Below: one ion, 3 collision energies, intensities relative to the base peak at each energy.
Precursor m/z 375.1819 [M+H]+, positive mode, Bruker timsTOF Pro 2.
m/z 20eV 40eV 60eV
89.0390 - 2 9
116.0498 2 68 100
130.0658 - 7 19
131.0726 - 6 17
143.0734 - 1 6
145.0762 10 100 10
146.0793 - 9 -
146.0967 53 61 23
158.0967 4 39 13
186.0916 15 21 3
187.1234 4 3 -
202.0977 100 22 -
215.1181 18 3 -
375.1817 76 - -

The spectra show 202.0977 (C11H12N3O+) as the strongest signal at low energy, with 116.0498 (C8H6N+) taking its place at high energy.
Fragments: 215.1181 C13H15N2O+; 202.0977 C11H12N3O+; 186.0916 C12H12NO+; 158.0967 C11H12N+; 146.0967 C10H12N+; 145.0762 C9H9N2+; 131.0726 C9H9N+; 130.0658 C9H8N+
Formula: C22H22N4O2
Smiles: N#Cc1cccc(CNC(=O)CN2CC(=O)Nc3cccc4c3C2CCC4)c1
